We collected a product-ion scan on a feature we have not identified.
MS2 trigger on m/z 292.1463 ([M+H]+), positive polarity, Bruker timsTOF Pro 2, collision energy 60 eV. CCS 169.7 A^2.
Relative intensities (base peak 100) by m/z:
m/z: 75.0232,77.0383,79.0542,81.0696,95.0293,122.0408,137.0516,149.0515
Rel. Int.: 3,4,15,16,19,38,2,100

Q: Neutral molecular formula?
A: C15H18FN3O2
Q: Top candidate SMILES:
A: Fc1ccc2[nH]c(CNC(=O)C(C)(O)C3CCC3)nc2c1
